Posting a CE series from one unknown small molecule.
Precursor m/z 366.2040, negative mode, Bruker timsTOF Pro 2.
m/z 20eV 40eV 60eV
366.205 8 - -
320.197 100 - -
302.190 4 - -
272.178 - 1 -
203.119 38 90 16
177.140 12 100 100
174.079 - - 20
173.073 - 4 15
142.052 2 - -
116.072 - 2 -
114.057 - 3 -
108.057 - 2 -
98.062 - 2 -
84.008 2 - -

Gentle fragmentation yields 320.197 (C17H26N3O3-) as the main ion, while stronger fragmentation makes 177.140 (C11H17N2-) the main ion.
1. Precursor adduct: [M+HCOO]-
2. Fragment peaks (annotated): 320.197 C17H26N3O3-, 203.119 C12H15N2O-, 177.140 C11H17N2-, 173.073 C10H9N2O-
3. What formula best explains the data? C17H27N3O3
4. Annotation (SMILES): CCC(C)c1nc(C)c(CC(=O)N2CC(O)CC2CO)c(C)n1
